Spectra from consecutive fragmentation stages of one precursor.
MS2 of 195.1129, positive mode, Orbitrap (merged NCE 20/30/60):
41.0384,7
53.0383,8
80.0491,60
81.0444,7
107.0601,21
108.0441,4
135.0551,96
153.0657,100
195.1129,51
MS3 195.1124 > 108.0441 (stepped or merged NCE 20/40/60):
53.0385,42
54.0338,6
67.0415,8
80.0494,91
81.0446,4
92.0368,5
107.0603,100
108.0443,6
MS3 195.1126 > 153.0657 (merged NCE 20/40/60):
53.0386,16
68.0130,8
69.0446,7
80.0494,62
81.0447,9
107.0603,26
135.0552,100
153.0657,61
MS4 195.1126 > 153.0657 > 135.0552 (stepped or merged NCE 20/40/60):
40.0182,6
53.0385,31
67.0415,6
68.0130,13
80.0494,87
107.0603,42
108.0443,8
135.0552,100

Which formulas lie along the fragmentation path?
C10H15N2O2+ -(C3H6)-> C7H9N2O2+ -(H2O)-> C7H7N2O+
ADDUCT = [M+H]+
FORMULA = C10H14N2O2
SMILES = C(=O)(O)c1cnn(C(C)C)c1C1CC1
